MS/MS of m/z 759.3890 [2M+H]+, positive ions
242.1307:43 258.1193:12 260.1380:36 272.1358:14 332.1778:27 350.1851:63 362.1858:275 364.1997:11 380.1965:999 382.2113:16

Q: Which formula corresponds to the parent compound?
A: C22H25N3O3
Q: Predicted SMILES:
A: CCn1c(C2OCCC2c2ccccc2)nn(Cc2ccc(CO)cc2)c1=O
Q: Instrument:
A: Bruker timsTOF Pro 2
Q: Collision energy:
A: 40 eV
Q: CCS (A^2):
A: 269.6
